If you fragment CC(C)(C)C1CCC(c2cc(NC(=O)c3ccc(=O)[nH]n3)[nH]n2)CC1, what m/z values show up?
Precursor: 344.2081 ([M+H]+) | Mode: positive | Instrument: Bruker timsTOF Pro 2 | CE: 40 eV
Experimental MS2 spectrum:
mz 326.1992, h 100, ion C18H24N5O+; mz 222.1976, h 57, ion C13H24N3+; mz 248.1771, h 20, ion C14H22N3O+; mz 123.0196, h 15, ion C5H3N2O2+; mz 344.2098, h 14, ion C18H26N5O2+; mz 97.0402, h 5, ion C4H5N2O+; mz 95.0246, h 4, ion C4H3N2O+; mz 298.1930, h 3
CCS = 196.3
